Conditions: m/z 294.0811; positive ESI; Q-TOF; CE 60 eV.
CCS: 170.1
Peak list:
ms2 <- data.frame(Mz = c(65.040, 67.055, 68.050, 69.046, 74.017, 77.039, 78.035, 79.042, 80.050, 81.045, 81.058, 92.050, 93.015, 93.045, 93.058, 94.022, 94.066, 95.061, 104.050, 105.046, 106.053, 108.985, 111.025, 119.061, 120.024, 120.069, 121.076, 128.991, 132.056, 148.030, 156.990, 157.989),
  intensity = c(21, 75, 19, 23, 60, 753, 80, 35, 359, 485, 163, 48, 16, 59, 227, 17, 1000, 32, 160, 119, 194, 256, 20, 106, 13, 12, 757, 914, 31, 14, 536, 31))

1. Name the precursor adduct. [M+H]+
2. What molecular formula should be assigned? C14H13ClFN3O
3. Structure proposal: O=C(NC1CCc2[nH]ncc2C1)c1cc(F)ccc1Cl
